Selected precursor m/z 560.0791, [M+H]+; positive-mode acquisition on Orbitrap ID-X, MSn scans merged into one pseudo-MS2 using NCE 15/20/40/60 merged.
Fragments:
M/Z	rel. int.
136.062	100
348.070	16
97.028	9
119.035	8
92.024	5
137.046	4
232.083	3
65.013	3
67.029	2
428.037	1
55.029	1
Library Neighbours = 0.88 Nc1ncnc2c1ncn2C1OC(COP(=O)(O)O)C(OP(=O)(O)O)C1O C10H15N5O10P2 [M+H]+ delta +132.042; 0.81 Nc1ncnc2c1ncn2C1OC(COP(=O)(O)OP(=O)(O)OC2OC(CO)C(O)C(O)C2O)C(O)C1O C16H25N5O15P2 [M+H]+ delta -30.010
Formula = C15H23N5O14P2
Np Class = Carbohydrates; Nucleosides; Purine nucleos(t)ides
Name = Adenosine 5'-diphosphoribose
Smiles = Nc1ncnc2c1ncn2C1OC(COP(=O)(O)OP(=O)(O)OCC(O)C(O)C(O)C=O)C(O)C1O
Main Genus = Phaseolus
